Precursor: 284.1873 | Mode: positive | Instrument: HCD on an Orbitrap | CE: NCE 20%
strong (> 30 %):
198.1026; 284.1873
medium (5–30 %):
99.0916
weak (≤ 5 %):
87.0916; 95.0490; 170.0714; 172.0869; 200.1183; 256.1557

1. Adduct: [M+H]+
2. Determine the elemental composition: C16H21N5
3. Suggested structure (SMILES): c1ccc2nc(N3CCC(N4CCNCC4)C3)cnc2c1
